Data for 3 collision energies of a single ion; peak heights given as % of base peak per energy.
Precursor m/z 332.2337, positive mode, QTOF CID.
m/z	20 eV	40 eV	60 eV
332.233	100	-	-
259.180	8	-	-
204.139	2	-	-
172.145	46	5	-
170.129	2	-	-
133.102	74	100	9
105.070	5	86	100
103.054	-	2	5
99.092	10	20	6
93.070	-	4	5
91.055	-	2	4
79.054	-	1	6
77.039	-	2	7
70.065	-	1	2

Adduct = [M+H]+
Formula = C19H29N3O2
Smiles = CC(C)(C(=O)N1CCN(CC(=O)NCC)CC1)c1ccccc1C
